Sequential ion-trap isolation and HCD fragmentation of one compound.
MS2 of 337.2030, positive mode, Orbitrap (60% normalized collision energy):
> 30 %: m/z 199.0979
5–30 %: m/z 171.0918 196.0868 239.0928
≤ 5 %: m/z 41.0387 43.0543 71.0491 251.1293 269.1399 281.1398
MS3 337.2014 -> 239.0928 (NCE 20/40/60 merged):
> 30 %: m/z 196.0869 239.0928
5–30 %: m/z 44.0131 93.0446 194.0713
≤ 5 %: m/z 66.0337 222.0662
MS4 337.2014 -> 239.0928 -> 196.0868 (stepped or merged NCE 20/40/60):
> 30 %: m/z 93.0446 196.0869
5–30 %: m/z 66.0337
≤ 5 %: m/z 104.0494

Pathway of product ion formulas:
C20H25N4O+ -(C7H14)-> C13H11N4O+ -(CHNO)-> C12H10N3+
adduct: [M+H]+
formula: C20H24N4O
class: Aminoquinolines and derivatives
smiles: CCCc1nc(-c2cc3ccc(C)cc3nc2NC2CCCC2)no1
